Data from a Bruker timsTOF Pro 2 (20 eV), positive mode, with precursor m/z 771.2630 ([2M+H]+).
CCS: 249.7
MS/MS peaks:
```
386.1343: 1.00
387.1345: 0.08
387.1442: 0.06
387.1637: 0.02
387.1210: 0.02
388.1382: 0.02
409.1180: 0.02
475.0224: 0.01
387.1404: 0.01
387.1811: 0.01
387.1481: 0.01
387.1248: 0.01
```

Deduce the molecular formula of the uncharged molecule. C19H19N3O6. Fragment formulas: 386.1343 C19H20N3O6+.
